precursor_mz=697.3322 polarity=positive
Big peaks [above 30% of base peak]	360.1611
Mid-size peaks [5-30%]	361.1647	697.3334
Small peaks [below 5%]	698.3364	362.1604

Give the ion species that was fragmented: [2M+Na]+. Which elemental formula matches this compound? C18H27NO3S. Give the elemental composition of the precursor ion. C36H54N2NaO6S2+. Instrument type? Bruker timsTOF Pro 2. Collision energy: 20 eV. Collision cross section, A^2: 262.7.
